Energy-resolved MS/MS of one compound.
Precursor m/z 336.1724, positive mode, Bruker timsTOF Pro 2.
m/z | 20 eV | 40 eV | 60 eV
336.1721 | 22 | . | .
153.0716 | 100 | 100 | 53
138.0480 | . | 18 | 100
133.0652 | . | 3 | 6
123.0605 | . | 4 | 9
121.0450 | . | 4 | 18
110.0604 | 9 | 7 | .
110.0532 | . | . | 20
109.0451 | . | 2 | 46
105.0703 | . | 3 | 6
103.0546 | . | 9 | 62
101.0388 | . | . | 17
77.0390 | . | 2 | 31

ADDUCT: [M+H]+
FORMULA: C17H22FN3O3
NAME: 3-[(3,5-dimethyl-1,2-oxazol-4-yl)methyl]-1-[1-(3-fluoro-4-methoxyphenyl)ethyl]-3-methylurea
SMILES: COc1ccc(C(C)NC(=O)N(C)Cc2c(C)noc2C)cc1F
